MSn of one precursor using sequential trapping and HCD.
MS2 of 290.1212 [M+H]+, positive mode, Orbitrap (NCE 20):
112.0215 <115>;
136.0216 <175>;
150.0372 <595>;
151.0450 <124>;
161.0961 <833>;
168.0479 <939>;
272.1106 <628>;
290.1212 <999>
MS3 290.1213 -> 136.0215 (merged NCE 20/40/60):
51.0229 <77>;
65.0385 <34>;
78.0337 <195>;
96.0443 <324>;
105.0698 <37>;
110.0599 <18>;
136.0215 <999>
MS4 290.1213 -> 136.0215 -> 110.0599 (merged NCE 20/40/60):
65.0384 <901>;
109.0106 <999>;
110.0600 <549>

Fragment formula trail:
C16H20NO2S+ -(C9H14O2)-> C7H6NS+
formula: C16H19NO2S
smiles: Cc1cccc(C)c1OCC(O)CSc1ccccn1
